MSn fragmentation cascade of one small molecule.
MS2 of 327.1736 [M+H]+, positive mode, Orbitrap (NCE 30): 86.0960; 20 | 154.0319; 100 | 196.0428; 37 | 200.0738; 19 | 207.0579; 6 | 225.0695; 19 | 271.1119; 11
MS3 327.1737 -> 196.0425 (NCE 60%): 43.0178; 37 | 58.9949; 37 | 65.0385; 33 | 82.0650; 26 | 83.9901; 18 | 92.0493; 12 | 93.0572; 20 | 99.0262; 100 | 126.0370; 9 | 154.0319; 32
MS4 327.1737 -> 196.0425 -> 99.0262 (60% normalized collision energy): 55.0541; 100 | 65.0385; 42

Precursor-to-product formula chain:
C16H27N2O3S+ -(C7H17NO)-> C9H10NO2S+
Deduce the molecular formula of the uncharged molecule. C16H26N2O3S. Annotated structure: C(=O)(CCNC(C)(C)C)Nc1sc(CC)cc1C(=O)OCC.
